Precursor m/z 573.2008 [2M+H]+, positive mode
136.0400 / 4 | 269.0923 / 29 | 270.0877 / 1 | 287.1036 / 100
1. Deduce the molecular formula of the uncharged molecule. C15H14N2O4
2. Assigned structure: O=C(O)Cc1ccccc1NC(=O)c1coc(C2CC2)n1
3. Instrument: Bruker timsTOF Pro 2
4. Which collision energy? 20 eV
5. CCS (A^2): 221.5
